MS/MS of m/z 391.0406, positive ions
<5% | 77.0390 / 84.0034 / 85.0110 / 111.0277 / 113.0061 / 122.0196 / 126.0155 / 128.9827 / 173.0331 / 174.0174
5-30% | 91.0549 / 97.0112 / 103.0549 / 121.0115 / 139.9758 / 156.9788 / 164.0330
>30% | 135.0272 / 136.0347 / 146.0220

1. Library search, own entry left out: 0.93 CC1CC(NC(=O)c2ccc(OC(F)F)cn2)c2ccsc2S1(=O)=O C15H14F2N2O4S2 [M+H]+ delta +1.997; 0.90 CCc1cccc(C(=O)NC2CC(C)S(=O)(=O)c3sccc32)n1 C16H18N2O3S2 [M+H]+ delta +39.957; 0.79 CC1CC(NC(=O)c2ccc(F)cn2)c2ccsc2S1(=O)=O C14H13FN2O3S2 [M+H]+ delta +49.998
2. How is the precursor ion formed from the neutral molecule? [M+H]+
3. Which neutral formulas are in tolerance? C16H10N2O10 (-0.6 ppm), C15H13F3N2O3S2 (+3.5 ppm), C18H4F2N6O3 (+5.2 ppm); 237 CHNOPSFCl formulas within 10 ppm
4. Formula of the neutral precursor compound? C15H13F3N2O3S2
5. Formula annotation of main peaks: 146.0220 C6H3F3N+, 128.9827 C5H5S2+
6. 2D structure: CC1CC(NC(=O)c2ccc(C(F)(F)F)cn2)c2ccsc2S1(=O)=O
7. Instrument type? Bruker timsTOF Pro 2
8. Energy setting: 60 eV
9. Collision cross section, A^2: 182.9
